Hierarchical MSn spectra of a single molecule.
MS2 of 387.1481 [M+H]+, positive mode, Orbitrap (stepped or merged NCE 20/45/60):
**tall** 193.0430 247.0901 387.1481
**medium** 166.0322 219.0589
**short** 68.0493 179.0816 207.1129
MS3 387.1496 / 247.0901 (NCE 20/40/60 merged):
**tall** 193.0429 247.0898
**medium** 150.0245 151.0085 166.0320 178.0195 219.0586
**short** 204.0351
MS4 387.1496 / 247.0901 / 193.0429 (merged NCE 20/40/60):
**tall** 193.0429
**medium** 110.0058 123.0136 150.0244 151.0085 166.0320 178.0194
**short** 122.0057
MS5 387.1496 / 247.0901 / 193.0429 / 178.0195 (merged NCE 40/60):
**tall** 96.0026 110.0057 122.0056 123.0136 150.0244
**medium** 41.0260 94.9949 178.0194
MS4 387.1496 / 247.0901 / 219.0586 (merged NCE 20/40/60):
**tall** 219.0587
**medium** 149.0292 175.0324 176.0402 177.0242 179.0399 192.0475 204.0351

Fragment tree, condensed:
C19H23N4O3S+, minus C6H8N2O2 gives C13H15N2OS+, minus C4H6 gives C9H9N2OS+, minus CH3 gives C8H6N2OS+
C19H23N4O3S+, minus C6H8N2O2 gives C13H15N2OS+, minus C2H4 gives C11H11N2OS+
FORMULA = C19H22N4O3S
SMILES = COc1ccc2sc(N3CCC(N4CC(=O)N(C5CC5)C4=O)CC3)nc2c1
NAME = 3-cyclopropyl-1-[1-(5-methoxy-1,3-benzothiazol-2-yl)piperidin-4-yl]imidazolidine-2,4-dione
